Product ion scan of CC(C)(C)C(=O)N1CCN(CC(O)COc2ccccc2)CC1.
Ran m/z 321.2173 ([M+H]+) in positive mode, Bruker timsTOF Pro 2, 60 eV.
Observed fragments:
105.0702/100 <C8H9+>, 99.0928/71 <C5H11N2+>, 97.0760/27 <C5H9N2+>, 84.0684/81 <C4H8N2+>, 83.0604/71 <C4H7N2+>, 79.0543/47 <C6H7+>, 77.0391/90 <C6H5+>, 70.0656/55 <C4H8N+>
Ion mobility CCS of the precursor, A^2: 183.6
